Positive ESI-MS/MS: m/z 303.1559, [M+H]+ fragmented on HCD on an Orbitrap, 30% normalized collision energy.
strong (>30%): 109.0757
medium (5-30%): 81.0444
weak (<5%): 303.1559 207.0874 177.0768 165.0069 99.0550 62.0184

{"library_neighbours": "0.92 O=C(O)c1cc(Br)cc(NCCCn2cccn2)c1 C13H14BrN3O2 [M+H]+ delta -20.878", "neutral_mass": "302.1491", "candidate_formulas": "C14H18N6O2 (-1.7 ppm), C11H24F2N2O3S (+3.5 ppm), C9H21F3N6S (-4.7 ppm); 14 CHNOPSFCl formulas within 5 ppm", "formula": "C14H18N6O2", "fragments": "109.0757 C6H9N2+; 81.0444 C4H5N2+", "smiles": "CCn1nccc1CN(CCO)c1ncnc2onc(C)c12"}
